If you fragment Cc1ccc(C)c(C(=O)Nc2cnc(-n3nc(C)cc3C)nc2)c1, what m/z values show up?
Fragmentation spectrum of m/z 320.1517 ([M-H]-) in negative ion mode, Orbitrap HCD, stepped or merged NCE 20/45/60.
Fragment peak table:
41.998:11[CNO-] 95.061:6[C5H7N2-] 120.056:4 132.043:2 147.067:3 173.046:2 173.070:6[C8H7N5-] 188.093:25[C9H10N5-] 214.073:4[C10H8N5O-] 275.130:4 320.150:100[C18H18N5O-]
